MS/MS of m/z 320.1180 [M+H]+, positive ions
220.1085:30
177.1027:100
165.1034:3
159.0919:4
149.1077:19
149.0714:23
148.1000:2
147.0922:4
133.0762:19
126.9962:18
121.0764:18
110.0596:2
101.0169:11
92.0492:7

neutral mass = 319.1103
candidate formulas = C14H17N5O2S (+1.3 ppm), C8H20Cl2FN7O (+5.3 ppm), C13H21NO6S (+5.5 ppm); 52 CHNOPSFCl formulas within 10 ppm
formula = C14H17N5O2S
groups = urea; pyridine; morpholine; thiazole
smiles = c1cnc(NC(=O)NCc2cccnc2N2CCOCC2)s1
instrument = Bruker timsTOF Pro 2
collision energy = 40 eV
ccs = 171.3
